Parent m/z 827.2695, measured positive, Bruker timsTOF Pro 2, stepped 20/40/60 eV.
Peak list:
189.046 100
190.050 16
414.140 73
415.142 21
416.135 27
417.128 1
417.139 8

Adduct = [2M+H]+
Neutral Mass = 413.1306
Formula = C22H21ClFN3O2
Precursor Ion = C44H43Cl2F2N6O4+
